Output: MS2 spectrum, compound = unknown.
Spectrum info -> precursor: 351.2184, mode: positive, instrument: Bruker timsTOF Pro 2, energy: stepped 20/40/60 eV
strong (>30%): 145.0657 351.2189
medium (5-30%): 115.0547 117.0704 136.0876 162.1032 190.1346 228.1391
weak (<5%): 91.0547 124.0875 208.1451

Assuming [M+H]+, what neutral mass results? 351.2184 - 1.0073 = 350.2111 Da.
Q: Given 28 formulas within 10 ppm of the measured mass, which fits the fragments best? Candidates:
C21H26N4O +1.3 ppm, 100%
C18H27FN4O2 -1.9 ppm, 100%
C19H31N2O2P -3.4 ppm, 73%
C20H30O5 +5.1 ppm, 67%
C18H30N4OS -8.3 ppm, 100%
Parsimony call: C21H26N4O (+1.3 ppm, RDBE 11) beats C18H27FN4O2, which covers the fragments equally but needs more heteroatom kinds.
Candidate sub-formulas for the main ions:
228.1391 C15H18NO+, loss of C6H9N3
190.1346 C11H16N3+, loss of C10H11NO
145.0657 C10H9O+, loss of C11H18N4
117.0704 C9H9+, loss of C12H18N4O
115.0547 C9H7+, loss of C12H20N4O
Bond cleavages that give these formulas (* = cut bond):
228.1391 *CCCC(C*)NC(=O)c1cccc2c1CCC2
190.1346 *C1CCCN(c2cc(CC)ncn2)C1
145.0657 *C(=O)c1cccc2c1CCC2
117.0704 *c1cccc2c1CCC2
Solution: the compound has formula C21H26N4O and SMILES CCc1cc(N2CCCC(NC(=O)c3cccc4c3CCC4)C2)ncn1.
